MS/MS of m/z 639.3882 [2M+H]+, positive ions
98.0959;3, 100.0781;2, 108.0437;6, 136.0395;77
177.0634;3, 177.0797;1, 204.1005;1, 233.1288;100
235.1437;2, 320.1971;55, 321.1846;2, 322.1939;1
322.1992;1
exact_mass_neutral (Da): 319.1896
Candidate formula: C17H25N3O3
Top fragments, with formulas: 320.1971 C17H26N3O3+; 233.1288 C13H17N2O2+; 136.0395 C7H6NO2+; 108.0437 C6H6NO+; 98.0959 C6H12N+
What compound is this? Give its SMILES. Cn1ccc(C(=O)N2CCC(CN3CCOCC3)CC2)cc1=O
Instrument: Bruker timsTOF Pro 2
CE: 60 eV
CCS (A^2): 257.7
